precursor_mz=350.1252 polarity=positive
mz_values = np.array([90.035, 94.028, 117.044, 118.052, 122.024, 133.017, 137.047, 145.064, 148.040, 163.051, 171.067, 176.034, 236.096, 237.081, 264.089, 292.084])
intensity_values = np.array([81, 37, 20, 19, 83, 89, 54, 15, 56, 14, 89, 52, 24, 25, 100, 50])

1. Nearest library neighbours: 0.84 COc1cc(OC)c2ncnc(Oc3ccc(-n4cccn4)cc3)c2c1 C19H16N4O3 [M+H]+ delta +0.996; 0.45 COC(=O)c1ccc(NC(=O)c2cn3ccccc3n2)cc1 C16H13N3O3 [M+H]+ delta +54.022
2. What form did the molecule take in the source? [M+H]+
3. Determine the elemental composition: C18H15N5O3
4. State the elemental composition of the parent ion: C18H16N5O3+
5. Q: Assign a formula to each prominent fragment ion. 163.051 C8H7N2O2+
6. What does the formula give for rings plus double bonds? 14
7. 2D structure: n1(-c2ccc(Oc3ncnc4c(OC)cc(OC)cc34)cc2)cncn1
8. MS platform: Bruker timsTOF Pro 2
9. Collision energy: 60 eV
10. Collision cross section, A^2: 189.0
